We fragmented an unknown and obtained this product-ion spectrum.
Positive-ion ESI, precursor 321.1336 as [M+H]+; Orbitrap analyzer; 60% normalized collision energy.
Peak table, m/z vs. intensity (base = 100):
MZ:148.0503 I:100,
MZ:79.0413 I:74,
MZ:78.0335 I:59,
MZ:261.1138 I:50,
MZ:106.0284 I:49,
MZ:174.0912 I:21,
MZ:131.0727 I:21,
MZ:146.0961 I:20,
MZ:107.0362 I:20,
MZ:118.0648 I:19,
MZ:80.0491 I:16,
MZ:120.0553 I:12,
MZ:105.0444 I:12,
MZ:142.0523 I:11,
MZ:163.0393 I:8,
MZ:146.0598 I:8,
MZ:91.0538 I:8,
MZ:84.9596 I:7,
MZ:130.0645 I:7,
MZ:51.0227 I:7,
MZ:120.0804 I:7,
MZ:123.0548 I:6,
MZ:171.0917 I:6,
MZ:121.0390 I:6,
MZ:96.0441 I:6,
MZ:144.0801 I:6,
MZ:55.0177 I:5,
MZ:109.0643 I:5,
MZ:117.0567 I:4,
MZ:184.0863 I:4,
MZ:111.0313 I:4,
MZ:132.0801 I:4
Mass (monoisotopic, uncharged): 320.1273. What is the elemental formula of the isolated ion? C18H17N4O2+. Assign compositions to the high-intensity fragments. 261.1138 C16H13N4+; 174.0912 C11H12NO+; 148.0503 C7H6N3O+; 146.0961 C10H12N+; 131.0727 C9H9N+; 118.0648 C8H8N+; 79.0413 C5H5N+; 78.0335 C5H4N+. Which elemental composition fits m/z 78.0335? C5H4N+. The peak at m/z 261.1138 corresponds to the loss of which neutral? C2H4O2. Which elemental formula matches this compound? C18H16N4O2. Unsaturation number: 13. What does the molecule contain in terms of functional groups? lactam; benzene ring; pyridine. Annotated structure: Cc1cccc(N2CC(c3noc(-c4ccncc4)n3)CC2=O)c1.
